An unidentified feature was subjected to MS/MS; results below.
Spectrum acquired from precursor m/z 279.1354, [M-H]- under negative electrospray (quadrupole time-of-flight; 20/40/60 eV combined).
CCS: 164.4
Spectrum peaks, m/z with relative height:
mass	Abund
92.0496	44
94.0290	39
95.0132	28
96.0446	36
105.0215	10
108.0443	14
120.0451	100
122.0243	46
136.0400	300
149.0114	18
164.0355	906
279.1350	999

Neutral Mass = 280.1423
Precursor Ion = C14H19N2O4-
Fragments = 164.0355 C8H6NO3-; 136.0400 C7H6NO2-; 122.0243 C6H4NO2-; 120.0451 C7H6NO-; 96.0446 C5H6NO-; 94.0290 C5H4NO-; 92.0496 C6H6N-
Formula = C14H20N2O4
Rdbe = 6
Groups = amide; phenol; pyridine
Smiles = Cc1cc(O)cc(=O)n1CC(=O)N1CCOCC(C)C1
